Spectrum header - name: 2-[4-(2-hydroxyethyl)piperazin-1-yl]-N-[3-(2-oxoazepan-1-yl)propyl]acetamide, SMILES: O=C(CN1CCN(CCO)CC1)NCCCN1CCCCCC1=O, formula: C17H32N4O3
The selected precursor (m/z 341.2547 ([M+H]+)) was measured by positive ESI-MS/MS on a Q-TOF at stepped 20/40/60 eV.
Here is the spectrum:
above 30% of base peak: 341.255	143.118 | 5-30%: 100.076	98.086	70.065 | below 5%: 154.123	128.095	97.076
